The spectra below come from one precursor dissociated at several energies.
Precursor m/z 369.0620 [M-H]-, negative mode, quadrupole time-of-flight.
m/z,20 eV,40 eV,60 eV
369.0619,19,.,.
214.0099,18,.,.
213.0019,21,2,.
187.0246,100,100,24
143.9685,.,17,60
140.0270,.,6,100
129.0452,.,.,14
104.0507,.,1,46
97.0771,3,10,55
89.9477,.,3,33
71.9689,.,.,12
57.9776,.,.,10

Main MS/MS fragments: 214.0099 C9H9ClNOS-; 140.0270 C7H7ClN-; 104.0507 C7H6N-; 71.9689 C2OS-. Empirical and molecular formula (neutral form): C15H19ClN4OS2. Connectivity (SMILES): Cc1ccc(NC(=O)CSc2nnc(NCC(C)C)s2)c(Cl)c1. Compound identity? N-(2-chloro-4-methylphenyl)-2-({5-[(2-methylpropyl)amino]-1,3,4-thiadiazol-2-yl}sulfanyl)acetamide.
